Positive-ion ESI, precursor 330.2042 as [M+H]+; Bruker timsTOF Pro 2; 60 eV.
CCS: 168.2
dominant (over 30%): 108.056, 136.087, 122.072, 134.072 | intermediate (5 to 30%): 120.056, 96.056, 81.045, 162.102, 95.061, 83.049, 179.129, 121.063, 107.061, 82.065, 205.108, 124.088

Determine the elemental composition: C16H23N7O
Best-matching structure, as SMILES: CC(C)C(C(=O)N1CCCN(c2cccnn2)CC1)n1cncn1
Q: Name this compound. 3-methyl-1-[4-(pyridazin-3-yl)-1,4-diazepan-1-yl]-2-(1H-1,2,4-triazol-1-yl)butan-1-one
